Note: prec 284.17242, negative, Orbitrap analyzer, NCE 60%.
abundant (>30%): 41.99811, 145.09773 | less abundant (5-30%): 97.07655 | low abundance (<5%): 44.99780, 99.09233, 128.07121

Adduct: [M-H]-
Candidate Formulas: C10H25F2N5S (-0.6 ppm), C12H23N5O3 (-1.4 ppm), C7H24ClN9O (+1.6 ppm), C12H26ClF2N3 (+4.8 ppm)
Formula: C12H23N5O3
Diagnostic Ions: 41.99811 = cyanate
Smiles: CC1(CCCNC(=O)NCCCCC(N)C(=O)O)N=N1
Name: DiZPK
